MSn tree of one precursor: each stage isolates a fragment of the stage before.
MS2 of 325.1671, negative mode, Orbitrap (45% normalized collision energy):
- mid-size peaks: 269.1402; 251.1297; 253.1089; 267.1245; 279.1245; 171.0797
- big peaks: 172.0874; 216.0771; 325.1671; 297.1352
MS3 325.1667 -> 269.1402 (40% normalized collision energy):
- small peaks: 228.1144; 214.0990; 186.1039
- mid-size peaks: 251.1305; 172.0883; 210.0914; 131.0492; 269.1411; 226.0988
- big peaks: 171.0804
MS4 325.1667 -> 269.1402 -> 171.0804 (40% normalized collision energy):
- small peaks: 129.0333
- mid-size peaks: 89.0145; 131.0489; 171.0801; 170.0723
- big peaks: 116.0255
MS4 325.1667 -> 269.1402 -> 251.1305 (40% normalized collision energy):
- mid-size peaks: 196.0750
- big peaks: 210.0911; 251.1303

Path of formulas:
C18H21N4O2- -(C3H4O)-> C15H17N4O- -(C5H8NO)-> C10H9N3-
C18H21N4O2- -(C3H4O)-> C15H17N4O- -(H2O)-> C15H15N4-
1. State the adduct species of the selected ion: [M-H]-
2. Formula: C18H22N4O2
3. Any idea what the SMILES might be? O=C(c1ccnc2nc(CC3CC3)[nH]c12)N1CCOCC12CCC2
